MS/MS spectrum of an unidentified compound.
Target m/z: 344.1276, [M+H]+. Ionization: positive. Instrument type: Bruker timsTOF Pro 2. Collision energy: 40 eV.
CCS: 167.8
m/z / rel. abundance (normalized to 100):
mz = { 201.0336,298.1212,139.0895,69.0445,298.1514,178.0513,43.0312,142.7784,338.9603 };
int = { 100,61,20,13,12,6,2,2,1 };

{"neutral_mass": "343.1202", "precursor_ion": "C14H22N3O5S+", "fragments": "298.1212 C13H20N3O3S+; 201.0336 C7H9N2O3S+; 69.0445 C3H5N2+", "neutral_losses": "CH2O2 (formic acid (or H2O + CO)) to 298.1212", "formula": "C14H21N3O5S", "rdbe": "6", "groups": "carboxylic acid; sulfonamide; pyrrolidine; pyrazole", "smiles": "C1(n2cc(S(=O)(=O)N3CCC(C)(C)C3C(=O)O)cn2)CCOC1"}
